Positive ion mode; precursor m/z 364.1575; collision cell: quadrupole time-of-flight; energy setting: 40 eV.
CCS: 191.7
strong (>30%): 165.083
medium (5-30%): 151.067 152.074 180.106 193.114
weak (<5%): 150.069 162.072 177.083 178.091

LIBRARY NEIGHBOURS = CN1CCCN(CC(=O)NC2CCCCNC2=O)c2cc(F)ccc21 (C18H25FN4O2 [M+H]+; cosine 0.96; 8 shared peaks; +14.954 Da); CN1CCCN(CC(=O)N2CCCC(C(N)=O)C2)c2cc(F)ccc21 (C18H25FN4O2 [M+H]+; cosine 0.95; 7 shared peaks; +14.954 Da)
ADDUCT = [M+H]+
CANDIDATE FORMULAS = C20H18FN5O (+1.9 ppm), C14H23ClFN5O3 (+7.9 ppm), C22H21NO4 (+8.7 ppm); 70 CHNOPSFCl formulas within 10 ppm
FORMULA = C20H18FN5O
FRAGMENTS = 193.114 C11H14FN2+; 180.106 C10H13FN2+; 165.083 C9H10FN2+; 152.074 C8H9FN2+; 151.067 C8H8FN2+
SMILES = CN1CCCN(Cc2nnc(-c3ccc(C#N)cc3)o2)c2cc(F)ccc21
